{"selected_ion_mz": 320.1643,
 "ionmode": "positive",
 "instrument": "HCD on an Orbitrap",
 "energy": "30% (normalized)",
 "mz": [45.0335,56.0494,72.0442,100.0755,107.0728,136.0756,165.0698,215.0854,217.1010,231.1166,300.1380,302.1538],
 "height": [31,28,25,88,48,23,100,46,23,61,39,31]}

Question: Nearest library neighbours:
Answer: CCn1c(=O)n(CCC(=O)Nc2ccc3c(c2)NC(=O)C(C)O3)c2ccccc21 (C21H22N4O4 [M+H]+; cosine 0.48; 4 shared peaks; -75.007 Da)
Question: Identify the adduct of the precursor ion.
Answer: [M+H]+
Question: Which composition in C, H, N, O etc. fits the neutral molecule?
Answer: C21H21NO2
